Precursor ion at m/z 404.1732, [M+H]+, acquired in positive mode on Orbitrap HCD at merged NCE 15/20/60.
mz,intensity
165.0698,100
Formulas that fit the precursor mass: C12H30N5O6PS (+1.2 ppm), C11H26FN7O6S (+2.5 ppm), C22H21N5O3 (+3.7 ppm), C18H26FNO8 (+4.2 ppm), C22H29NO2S2 (+4.8 ppm); 56 CHNOPSFCl formulas within 5 ppm. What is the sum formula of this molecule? C22H21N5O3. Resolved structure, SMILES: Nc1c(C(=O)N2CCN(C3c4ccccc4-c4ccccc43)CC2)[nH]c(=O)[nH]c1=O.
